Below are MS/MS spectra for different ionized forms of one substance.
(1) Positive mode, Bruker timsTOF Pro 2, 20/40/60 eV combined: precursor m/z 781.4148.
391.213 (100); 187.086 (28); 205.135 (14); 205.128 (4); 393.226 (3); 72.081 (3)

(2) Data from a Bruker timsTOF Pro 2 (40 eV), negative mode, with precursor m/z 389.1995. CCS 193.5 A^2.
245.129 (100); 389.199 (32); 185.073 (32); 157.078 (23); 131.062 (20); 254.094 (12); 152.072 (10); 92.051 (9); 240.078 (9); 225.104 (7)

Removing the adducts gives 390.2038 from 781.4148 as [2M+H]+; 390.2068 from 389.1995 as [M-H]-.
{"formula": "C23H26N4O2", "fragments": "from the [M-H]- precursor, 254.094 C14H12N3O2-; 245.129 C14H17N2O2-; 185.073 C11H9N2O-; 157.078 C10H9N2-; 131.062 C8H7N2-", "smiles": "CCN(C(=O)CCc1nc2c(C)cccc2[nH]1)C1CCN(c2ccccc2)C1=O"}
